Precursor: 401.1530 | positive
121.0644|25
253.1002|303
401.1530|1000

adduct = [M+H]+
candidate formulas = C21H24N2O4S (+0.1 ppm), C14H19ClF2N10 (+1.6 ppm), C20H22FN4O2P (-1.8 ppm), C16H27F3N2O2S2 (-2.2 ppm), C22H25FN2S2 (+3.5 ppm); 77 CHNOPSFCl formulas within 5 ppm
formula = C21H24N2O4S
precursor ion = C21H25N2O4S+
fragments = 253.1002 C12H17N2O2S+
rdbe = 11
groups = amide; methoxy; sulfonamide; benzene ring; piperidine; pyrrolidine
smiles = COc1cccc(CC(=O)N2CC3CC2CC3NS(=O)(=O)c2ccccc2)c1
instrument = Orbitrap ID-X
collision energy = NCE 20
